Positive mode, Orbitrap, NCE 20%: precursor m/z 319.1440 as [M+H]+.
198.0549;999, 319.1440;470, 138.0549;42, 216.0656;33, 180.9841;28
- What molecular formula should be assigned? C20H18N2O2
- Key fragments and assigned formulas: 198.0549 C12H8NO2+; 138.0549 C7H8NO2+
- Structure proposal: Cc1ccc(NC(=O)c2cccc(Oc3ccccn3)c2)cc1C
